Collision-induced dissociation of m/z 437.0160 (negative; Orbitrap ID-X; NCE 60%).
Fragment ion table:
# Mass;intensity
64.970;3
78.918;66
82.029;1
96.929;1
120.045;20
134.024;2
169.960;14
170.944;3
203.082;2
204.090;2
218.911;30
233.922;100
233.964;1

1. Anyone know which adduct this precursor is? [M-H]-
2. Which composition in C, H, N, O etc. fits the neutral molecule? C18H19BrN2O4S
3. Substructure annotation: lactam; methoxy; sulfonamide; benzene ring; aryl bromide
4. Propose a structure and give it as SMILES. C1C(CNS(=O)(=O)c2ccc(Br)cc2)CC(=O)N1c1ccc(OC)cc1
